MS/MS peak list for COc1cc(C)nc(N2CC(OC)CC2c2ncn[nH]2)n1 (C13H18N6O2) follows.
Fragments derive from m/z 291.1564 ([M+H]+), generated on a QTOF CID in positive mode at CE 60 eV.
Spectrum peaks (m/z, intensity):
TALL, >30%:
164.083 [C8H10N3O+]; 107.061 [C6H7N2+]
MEDIUM, 5-30%:
190.099 [C10H12N3O+]; 158.072 [C9H8N3+]; 149.059; 123.056 [C6H7N2O+]; 120.056 [C6H6N3+]; 117.046; 98.072 [C4H8N3+]; 93.045 [C5H5N2+]; 92.038 [C5H4N2+]; 84.045 [C4H6NO+]; 83.024; 78.034 [C5H4N+]
SHORT, <5%:
150.067 [C7H8N3O+]; 80.050 [C5H6N+]
Collision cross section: 163.1
